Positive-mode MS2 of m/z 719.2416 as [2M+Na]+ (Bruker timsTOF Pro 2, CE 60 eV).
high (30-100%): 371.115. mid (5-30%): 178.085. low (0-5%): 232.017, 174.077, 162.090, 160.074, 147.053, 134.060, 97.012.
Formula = C16H20N4O3S
Precursor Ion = C32H40N8NaO6S2+
Smiles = O=C(O)CCC1CCCCN1C(=O)c1cn(Cc2cccs2)nn1
